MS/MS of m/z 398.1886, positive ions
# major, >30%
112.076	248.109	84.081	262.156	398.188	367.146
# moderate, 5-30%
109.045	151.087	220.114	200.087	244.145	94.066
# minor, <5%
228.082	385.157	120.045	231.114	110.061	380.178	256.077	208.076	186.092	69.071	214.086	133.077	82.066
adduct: [M+H]+
neutral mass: 397.1802
candidate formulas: C15H30ClFN5O2P (+0.9 ppm), C22H24FN3O3 (+2.9 ppm), C16H29ClFN3O5 (+8.4 ppm); 82 CHNOPSFCl formulas within 10 ppm
formula: C22H24FN3O3
fragments: 367.146 C21H20FN2O3+, 248.109 C14H15FNO2+, 112.076 C6H10NO+, 109.045 C7H6F+, 84.081 C5H10N+
name: 1-[2-(4-fluorophenyl)acetyl]-N-[3-(methylcarbamoyl)phenyl]piperidine-3-carboxamide
smiles: CNC(=O)c1cccc(NC(=O)C2CCCN(C(=O)Cc3ccc(F)cc3)C2)c1
instrument: Bruker timsTOF Pro 2
collision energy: 20/40/60 eV combined
ccs: 183.7
